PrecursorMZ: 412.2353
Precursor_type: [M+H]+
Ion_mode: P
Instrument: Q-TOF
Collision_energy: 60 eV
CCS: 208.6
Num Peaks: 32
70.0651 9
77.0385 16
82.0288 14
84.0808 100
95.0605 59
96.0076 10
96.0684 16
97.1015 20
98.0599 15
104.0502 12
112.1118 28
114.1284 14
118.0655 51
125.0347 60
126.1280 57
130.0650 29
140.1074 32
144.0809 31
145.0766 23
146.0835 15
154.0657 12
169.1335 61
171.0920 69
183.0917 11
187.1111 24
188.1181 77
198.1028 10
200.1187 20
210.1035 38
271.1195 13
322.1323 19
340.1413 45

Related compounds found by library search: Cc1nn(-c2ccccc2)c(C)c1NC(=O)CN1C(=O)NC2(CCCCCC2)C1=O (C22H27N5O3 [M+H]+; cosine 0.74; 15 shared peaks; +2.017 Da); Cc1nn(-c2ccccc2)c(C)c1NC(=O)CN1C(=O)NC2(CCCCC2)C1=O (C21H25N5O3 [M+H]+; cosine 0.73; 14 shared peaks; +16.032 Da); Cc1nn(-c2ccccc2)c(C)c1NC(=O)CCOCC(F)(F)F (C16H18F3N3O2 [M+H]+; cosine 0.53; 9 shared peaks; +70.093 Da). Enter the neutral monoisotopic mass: 411.2270. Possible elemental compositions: C22H29N5O3 (+2.4 ppm), C14H33N7O5S (+4.0 ppm), C18H33F3N3O2P (+4.3 ppm), C17H35F2N5S2 (-5.3 ppm), C17H38N3O4PS (-9.8 ppm); 57 CHNOPSFCl formulas within 10 ppm. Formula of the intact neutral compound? C22H29N5O3. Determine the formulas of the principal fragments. 188.1181 C11H14N3+, 171.0920 C11H11N2+, 169.1335 C9H17N2O+, 95.0605 C5H7N2+, 84.0808 C5H10N+. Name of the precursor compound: N-(3,5-dimethyl-1-phenyl-1H-pyrazol-4-yl)-2-(2,5-dioxo-4,4-dipropylimidazolidin-1-yl)acetamide. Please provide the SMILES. CCCC1(CCC)NC(=O)N(CC(=O)Nc2c(C)nn(-c3ccccc3)c2C)C1=O.
